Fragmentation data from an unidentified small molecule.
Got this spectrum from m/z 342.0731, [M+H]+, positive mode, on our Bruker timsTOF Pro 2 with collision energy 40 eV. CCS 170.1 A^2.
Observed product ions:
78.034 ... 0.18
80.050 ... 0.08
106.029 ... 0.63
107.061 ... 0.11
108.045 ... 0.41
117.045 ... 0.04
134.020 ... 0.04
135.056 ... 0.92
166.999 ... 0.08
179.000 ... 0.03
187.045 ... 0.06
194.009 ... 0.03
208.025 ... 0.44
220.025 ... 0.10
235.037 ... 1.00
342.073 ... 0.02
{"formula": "C17H15N3OS2", "smiles": "Cc1nc(-c2cc3c(s2)CCN(C(=O)c2cccnc2)C3)cs1"}
